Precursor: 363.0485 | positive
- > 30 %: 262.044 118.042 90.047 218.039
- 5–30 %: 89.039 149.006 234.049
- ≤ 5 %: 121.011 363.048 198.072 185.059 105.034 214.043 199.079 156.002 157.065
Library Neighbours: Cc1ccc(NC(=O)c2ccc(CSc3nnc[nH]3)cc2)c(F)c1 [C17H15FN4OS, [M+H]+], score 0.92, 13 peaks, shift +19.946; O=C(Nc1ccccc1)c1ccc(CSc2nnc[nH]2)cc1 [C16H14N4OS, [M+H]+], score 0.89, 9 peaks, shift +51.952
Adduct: [M+H]+
Neutral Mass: 362.0404
Candidate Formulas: C13H13ClF2N4O2S (-1.0 ppm), C14H15ClO9 (+2.1 ppm), C16H12ClFN4OS (+2.2 ppm), C16H7ClN8O (-5.3 ppm); 161 CHNOPSFCl formulas within 10 ppm
Formula: C16H12ClFN4OS
Diagnostic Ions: 105.034 = benzoyl
Rdbe: 12
Smiles: O=C(Nc1cc(Cl)ccc1F)c1ccc(CSc2nnc[nH]2)cc1
Instrument: Bruker timsTOF Pro 2
Collision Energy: stepped 20/40/60 eV
Ccs: 190.9
